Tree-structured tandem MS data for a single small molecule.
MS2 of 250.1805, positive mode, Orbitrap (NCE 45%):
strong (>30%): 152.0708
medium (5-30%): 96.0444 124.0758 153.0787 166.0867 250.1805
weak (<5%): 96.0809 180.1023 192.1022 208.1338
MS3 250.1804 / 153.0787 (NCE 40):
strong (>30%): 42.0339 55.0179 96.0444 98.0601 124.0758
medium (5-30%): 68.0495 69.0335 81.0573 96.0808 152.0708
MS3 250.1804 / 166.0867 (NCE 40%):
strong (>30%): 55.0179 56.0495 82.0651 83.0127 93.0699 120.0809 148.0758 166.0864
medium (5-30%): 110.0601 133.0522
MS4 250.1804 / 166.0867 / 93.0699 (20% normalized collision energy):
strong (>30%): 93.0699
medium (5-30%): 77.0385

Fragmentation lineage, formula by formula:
C15H24NO2+, minus C7H13 gives C8H11NO2+
C15H24NO2+, minus C6H12 gives C9H12NO2+
adduct	[M+H]+
formula	C15H23NO2
smiles	CCCCc1c(CC=C(C)C)[nH]c(O)c(C)c1=O
